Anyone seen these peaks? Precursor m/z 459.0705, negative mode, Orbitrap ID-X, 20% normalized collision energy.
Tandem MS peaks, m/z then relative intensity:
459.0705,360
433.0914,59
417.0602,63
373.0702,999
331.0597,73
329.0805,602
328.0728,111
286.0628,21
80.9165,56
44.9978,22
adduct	[M-H]-
formula	C25H16O9
groups	carboxylic acid; ester; lactone; benzene ring
smiles	c12ccc(C(=O)O)cc1C1(OC2=O)c2ccc(OC(C)=O)cc2Oc2cc(OC(C)=O)ccc21
name	6-Carboxyfluorescein diacetate
